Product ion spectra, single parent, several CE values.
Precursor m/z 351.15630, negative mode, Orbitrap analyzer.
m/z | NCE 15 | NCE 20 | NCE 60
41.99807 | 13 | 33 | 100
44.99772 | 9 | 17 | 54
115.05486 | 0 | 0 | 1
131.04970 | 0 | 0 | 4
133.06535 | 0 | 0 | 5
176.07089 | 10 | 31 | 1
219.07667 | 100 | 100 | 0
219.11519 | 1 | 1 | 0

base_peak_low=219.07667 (C11H11N2O3-); base_peak_high=41.99807 (CNO-)
ADDUCT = [M+HCOO]-
FRAGMENTS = 219.07667 C11H11N2O3-; 176.07089 C10H10NO2-; 44.99772 CHO2-; 41.99807 CNO-
FORMULA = C16H22N2O4
SMILES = NC(=O)C(O)C(Cc1ccccc1)NC(=O)OC1CCCC1
